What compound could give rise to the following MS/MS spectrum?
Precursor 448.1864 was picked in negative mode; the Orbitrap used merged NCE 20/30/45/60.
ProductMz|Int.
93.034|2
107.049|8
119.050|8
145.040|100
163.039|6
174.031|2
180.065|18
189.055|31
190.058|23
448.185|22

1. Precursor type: [M-H]-
2. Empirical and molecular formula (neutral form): C25H27N3O5
3. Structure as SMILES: O=C(NC(Cc1ccc(O)cc1)C(=O)O)C1CCC(Cn2cnc3ccccc3c2=O)CC1
